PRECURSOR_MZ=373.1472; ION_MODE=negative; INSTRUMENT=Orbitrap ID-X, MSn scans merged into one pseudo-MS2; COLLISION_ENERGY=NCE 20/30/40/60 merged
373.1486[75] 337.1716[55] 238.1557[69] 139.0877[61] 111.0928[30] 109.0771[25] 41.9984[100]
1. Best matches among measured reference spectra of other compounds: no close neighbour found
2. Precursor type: [M+Cl]-
3. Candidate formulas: C14H20F2N8 (-0.3 ppm), C16H26N4O2S (+0.4 ppm), C15H30O6S (+4.4 ppm), C21H23FN2O (-4.9 ppm); 18 CHNOPSFCl formulas within 5 ppm
4. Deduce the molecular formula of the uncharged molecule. C16H26N4O2S
5. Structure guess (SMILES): CC(C)(C)NC(=O)N1CCC(CNC(=O)Nc2cccs2)CC1
